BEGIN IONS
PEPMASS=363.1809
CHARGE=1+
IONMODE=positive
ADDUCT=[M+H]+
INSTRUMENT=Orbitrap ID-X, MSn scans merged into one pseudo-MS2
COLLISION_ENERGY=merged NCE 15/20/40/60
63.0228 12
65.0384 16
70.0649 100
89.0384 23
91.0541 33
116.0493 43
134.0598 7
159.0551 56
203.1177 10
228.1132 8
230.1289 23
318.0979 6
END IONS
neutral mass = 362.1743
formula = C21H22N4O2
smiles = Cc1ccc(NC(=O)N2CCCC2c2nc(-c3ccccc3C)no2)cc1
name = N-(4-methylphenyl)-2-[3-(2-methylphenyl)-1,2,4-oxadiazol-5-yl]pyrrolidine-1-carboxamide
